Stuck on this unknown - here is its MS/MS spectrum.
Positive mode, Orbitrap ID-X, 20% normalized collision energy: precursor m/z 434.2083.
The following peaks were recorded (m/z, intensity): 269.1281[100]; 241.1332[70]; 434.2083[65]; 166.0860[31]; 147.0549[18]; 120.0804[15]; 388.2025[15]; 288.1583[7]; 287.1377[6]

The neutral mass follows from [M+H]+ as 434.2083 - 1.0073 = 433.2010 Da.
Candidates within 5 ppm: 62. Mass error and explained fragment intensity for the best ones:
C18H27N9O2S +0.4 ppm, 100%
C22H28FN3O5 -0.6 ppm, 100%
C18H32F4NO4P +1.2 ppm, 83%
C15H31ClF3N7S +1.8 ppm, 86%
C25H27N3O4 +2.0 ppm, 100%
Coverage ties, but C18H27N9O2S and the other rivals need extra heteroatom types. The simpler C25H27N3O4 is right (+2.0 ppm; RDBE 14).
Breaking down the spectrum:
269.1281 C16H17N2O2+, loss of C9H11NO2
241.1332 C15H17N2O+, loss of C10H11NO3
166.0860 C9H12NO2+, loss of C16H16N2O2
147.0549 C8H7N2O+, loss of C17H21NO3
120.0804 C8H10N+, loss of C17H18N2O4; phenylalanine immonium
Our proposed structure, O=C(NC(Cc1ccccc1)C(=O)O)C1CCC(Cn2cnc3ccccc3c2=O)CC1, matches the formula C25H27N3O4.
